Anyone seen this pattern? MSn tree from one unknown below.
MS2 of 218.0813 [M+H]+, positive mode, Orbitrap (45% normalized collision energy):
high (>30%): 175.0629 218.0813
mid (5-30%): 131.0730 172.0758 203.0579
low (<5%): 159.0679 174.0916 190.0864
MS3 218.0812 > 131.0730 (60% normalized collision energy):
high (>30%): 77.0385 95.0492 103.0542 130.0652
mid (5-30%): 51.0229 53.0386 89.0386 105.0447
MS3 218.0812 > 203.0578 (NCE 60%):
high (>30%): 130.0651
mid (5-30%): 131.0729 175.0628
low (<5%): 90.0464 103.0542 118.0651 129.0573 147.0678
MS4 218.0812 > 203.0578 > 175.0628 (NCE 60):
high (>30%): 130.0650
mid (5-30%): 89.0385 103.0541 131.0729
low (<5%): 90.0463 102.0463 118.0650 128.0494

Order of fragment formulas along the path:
C12H12NO3+ -(C3H3O3)-> C9H9N+
C12H12NO3+ -(CH3)-> C11H9NO3+ -(CO)-> C10H9NO2+
Q: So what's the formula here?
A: C12H11NO3
Q: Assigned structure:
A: COc1ccc2nc(C)cc(C(=O)O)c2c1
